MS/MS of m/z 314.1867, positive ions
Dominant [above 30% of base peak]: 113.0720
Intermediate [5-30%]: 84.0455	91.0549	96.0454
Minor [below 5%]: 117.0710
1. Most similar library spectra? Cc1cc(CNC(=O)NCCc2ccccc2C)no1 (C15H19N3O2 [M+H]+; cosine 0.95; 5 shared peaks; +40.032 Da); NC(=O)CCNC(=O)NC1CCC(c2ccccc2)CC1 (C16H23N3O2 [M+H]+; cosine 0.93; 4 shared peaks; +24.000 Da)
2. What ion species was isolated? [M+H]+
3. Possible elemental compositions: C11H23N9S (-0.9 ppm), C18H23N3O2 (+1.3 ppm), C13H24ClN7 (+4.0 ppm), C14H19N9 (+9.8 ppm); 26 CHNOPSFCl formulas within 10 ppm
4. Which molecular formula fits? C18H23N3O2
5. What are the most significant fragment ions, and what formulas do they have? 113.0720 C5H9N2O+; 96.0454 C5H6NO+; 91.0549 C7H7+
6. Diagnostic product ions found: 91.0549 = benzyl/tropylium
7. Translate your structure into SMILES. Cc1cc(CNC(=O)NCC2(Cc3ccccc3)CCC2)no1
8. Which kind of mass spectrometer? Bruker timsTOF Pro 2
9. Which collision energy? stepped 20/40/60 eV
10. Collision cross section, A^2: 256.0
